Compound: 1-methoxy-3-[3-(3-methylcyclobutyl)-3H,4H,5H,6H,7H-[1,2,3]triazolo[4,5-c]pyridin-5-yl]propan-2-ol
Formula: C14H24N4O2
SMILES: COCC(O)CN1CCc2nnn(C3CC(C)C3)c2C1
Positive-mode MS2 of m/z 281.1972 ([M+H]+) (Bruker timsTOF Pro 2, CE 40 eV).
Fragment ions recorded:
x=69.0695; ab=286; ann=C5H9+
x=70.0644; ab=79; ann=C4H8N+
x=79.0531; ab=52
x=86.0599; ab=309; ann=C4H8NO+
x=93.0705; ab=55
x=96.0557; ab=999; ann=C4H6N3+
x=97.0760; ab=100
x=108.0547; ab=89
x=109.0765; ab=166
x=111.0915; ab=58
x=118.0866; ab=524; ann=C5H12NO2+
x=137.0828; ab=595; ann=C6H9N4+
x=163.0985; ab=174; ann=C8H11N4+
x=164.1199; ab=202; ann=C9H14N3+
x=181.1069; ab=93
x=213.1340; ab=99
Ion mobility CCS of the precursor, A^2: 170.5
